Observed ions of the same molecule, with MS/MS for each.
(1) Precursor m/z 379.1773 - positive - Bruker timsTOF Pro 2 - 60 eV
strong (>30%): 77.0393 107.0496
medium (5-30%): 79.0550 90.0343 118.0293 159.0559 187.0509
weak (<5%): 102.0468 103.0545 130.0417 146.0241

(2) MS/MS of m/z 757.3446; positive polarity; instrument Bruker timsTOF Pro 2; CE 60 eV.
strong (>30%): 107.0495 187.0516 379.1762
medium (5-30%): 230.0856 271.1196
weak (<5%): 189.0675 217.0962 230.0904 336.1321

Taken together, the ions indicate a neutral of 378.1700 from 379.1773 as [M+H]+, 378.1687 from 757.3446 as [2M+H]+.
FORMULA	C21H22N4O3
FRAGMENTS	from the [M+H]+ precursor, 159.0559 C9H7N2O+, 118.0293 C7H4NO+, 107.0496 C7H7O+, 90.0343 C6H4N+, 77.0393 C6H5+
SMILES	Cc1nnc(-c2cccc(C(=O)N3CCN(Cc4cccc(O)c4)CC3)c2)o1
